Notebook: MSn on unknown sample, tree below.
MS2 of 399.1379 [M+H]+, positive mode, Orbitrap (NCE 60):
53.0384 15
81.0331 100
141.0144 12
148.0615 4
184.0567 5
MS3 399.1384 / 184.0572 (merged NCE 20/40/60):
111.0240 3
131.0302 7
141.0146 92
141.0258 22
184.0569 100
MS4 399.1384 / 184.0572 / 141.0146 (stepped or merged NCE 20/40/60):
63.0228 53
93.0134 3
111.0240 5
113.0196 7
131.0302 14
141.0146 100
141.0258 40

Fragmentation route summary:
C19H17F2N6O2+, minus C10H9N5O gives C9H8F2NO+, minus C2H5N gives C7H3F2O+
What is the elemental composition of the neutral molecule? C19H16F2N6O2. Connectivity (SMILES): O=C(NCCn1ncc2c(NCc3ccco3)ncnc21)c1ccc(F)cc1F. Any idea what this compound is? 2,4-difluoro-N-(2-(4-((furan-2-ylmethyl)amino)-1H-pyrazolo(3,4-d)pyrimidin-1-yl)ethyl)benzamide.
